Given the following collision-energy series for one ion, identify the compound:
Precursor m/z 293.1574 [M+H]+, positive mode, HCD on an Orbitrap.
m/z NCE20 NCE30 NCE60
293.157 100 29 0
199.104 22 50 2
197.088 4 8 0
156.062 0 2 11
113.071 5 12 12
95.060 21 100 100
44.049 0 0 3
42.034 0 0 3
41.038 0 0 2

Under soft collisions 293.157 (C15H19F2N4+) leads; under hard collisions 95.060 (C5H7N2+) leads.
Q: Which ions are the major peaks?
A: 199.104 C10H13F2N2+, 156.062 C8H8F2N+, 95.060 C5H7N2+
Q: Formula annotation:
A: C15H18F2N4
Q: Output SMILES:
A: N1(Cc2cc(C)[nH]n2)CCN(c2cccc(F)c2F)CC1
